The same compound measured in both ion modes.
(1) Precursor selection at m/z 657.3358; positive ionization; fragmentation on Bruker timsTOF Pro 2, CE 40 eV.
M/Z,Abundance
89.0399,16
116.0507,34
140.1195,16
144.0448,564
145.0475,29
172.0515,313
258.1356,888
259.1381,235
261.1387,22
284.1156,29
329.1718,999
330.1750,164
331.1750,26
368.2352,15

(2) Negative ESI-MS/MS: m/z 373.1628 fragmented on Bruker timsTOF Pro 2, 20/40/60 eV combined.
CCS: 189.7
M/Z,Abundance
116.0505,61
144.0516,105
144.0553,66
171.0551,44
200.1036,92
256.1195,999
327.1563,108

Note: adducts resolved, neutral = 328.1643 from 657.3358 as [2M+H]+, 328.1646 from 373.1628 as [M+HCOO]-.
1. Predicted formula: C16H20N6O2
2. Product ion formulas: from the [2M+H]+ precursor, 329.1718 C16H21N6O2+; 258.1356 C13H16N5O+; 172.0515 C9H6N3O+; 144.0448 C9H6NO+; 116.0507 C8H6N+
3. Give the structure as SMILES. CCNC(=O)N1CCN(C(=O)c2ccc(-n3ccnn3)cc2)CC1
4. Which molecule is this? N-ethyl-4-[4-(1H-1,2,3-triazol-1-yl)benzoyl]piperazine-1-carboxamide
